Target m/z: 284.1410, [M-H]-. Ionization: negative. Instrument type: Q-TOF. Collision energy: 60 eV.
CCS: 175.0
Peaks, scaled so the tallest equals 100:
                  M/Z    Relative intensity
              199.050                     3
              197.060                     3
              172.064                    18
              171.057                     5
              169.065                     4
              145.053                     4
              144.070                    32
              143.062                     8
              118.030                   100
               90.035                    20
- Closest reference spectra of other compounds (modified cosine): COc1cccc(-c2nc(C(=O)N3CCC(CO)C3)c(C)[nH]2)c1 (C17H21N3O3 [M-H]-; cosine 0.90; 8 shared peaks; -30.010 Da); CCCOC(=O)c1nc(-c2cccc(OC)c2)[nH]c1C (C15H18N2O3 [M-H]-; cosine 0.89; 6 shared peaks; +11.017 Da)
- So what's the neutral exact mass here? 285.1477
- Suggest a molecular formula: C16H19N3O2
- Key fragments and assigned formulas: 199.050 C11H7N2O2-, 172.064 C10H8N2O-, 171.057 C10H7N2O-, 144.070 C9H8N2-, 143.062 C9H7N2-
- Deduced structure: COc1cccc(-c2nc(C(=O)N3CC(C)C3)c(C)[nH]2)c1
